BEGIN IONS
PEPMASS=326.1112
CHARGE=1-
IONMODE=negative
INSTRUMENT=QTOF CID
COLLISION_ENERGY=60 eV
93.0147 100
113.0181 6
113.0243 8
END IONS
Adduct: [M-H]-
Candidate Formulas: C18H15F2N3O (+0.5 ppm), C13H18FN5O2S (+6.0 ppm), C9H18F5N3O4 (-10.0 ppm); 54 CHNOPSFCl formulas within 10 ppm
Formula: C18H15F2N3O
Fragments: 93.0147 C6H2F-
Smiles: O=C(NCCc1cnn(-c2ccccc2)c1)c1cccc(F)c1F
